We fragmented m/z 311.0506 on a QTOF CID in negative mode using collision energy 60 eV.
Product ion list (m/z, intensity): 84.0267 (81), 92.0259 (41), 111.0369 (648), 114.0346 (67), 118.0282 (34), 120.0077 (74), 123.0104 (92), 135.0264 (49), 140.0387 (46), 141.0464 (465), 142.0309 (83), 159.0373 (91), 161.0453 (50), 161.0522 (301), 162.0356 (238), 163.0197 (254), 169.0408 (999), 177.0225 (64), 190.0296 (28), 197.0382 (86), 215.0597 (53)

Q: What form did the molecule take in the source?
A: [M-H]-
Q: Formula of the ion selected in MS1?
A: C13H12FN2O4S-
Q: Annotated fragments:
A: 111.0369 C5H4FN2-; 92.0259 C6H4O-
Q: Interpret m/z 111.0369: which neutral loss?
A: C8H8O4S
Q: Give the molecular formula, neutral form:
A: C13H13FN2O4S
Q: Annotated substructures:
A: methoxy; sulfonamide; benzene ring; pyridine; aryl fluoride
Q: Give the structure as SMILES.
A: N(c1ccc(F)cn1)S(=O)(=O)c1ccc(OC)c(OC)c1
Q: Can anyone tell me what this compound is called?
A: N-(5-fluoropyridin-2-yl)-3,4-dimethoxybenzene-1-sulfonamide
